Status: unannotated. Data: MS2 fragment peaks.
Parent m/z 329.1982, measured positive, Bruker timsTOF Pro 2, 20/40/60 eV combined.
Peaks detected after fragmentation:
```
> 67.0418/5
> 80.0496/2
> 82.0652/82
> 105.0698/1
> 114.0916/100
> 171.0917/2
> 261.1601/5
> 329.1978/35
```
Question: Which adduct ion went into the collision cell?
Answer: [M+H]+
Question: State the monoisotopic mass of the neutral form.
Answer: 328.1899
Question: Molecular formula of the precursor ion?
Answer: C18H25N4O2+
Question: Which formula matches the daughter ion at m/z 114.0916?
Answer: C6H12NO+
Question: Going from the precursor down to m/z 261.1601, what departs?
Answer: C3H4N2
Question: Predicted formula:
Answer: C18H24N4O2
Question: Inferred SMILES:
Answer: c1cnn(Cc2ccccc2CNC(=O)C2CC(OC)CN2C)c1
